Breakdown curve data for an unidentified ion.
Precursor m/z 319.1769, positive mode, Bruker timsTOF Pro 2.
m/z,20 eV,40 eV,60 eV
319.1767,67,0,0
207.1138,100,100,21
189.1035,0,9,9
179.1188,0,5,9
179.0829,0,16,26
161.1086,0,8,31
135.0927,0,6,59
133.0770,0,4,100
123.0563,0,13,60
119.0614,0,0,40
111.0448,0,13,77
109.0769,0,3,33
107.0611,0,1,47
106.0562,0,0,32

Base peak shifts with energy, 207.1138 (C11H15N2O2+) first, then 133.0770 (C8H9N2+) at the top of the ramp.
adduct	[M+H]+
fragments	207.1138 C11H15N2O2+, 179.0829 C9H11N2O2+, 161.1086 C10H13N2+, 135.0927 C8H11N2+, 133.0770 C8H9N2+, 123.0563 C6H7N2O+, 119.0614 C7H7N2+, 111.0448 C6H7O2+
formula	C16H22N4O3
smiles	c1(C2OCCCC2C(=O)N(C)Cc2ccon2)nccn1CC
